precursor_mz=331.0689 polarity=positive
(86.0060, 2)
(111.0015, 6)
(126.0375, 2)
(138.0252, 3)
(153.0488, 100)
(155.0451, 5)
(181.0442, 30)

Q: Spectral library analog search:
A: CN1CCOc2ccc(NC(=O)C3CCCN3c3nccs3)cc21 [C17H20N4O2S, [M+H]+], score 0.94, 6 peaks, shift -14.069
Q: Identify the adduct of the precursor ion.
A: [M+H]+
Q: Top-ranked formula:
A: C15H14N4OS2
Q: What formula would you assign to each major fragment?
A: 181.0442 C8H9N2OS+; 153.0488 C7H9N2S+; 111.0015 C4H3N2S+
Q: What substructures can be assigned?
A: amide; benzene ring; pyrrolidine; thiazole
Q: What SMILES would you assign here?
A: O=C(Nc1nc2ccccc2s1)C1CCCN1c1nccs1
Q: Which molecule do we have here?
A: N-(1,3-benzothiazol-2-yl)-1-(1,3-thiazol-2-yl)pyrrolidine-2-carboxamide
Q: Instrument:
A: Bruker timsTOF Pro 2
Q: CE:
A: stepped 20/40/60 eV
Q: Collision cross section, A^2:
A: 173.3
